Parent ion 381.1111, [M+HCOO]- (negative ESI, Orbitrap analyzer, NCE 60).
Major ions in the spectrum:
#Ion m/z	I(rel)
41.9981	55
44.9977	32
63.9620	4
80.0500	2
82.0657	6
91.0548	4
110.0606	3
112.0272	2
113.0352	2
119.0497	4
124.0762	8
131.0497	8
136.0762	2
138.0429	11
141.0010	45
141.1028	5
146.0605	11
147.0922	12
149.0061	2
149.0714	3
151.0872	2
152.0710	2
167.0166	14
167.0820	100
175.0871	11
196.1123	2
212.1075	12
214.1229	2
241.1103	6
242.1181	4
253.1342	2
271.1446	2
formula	C16H20N2O4S
groups	amide, benzene ring
smiles	CNC(=O)C1(NC(=O)C2Cc3ccccc3S2(=O)=O)CCCC1
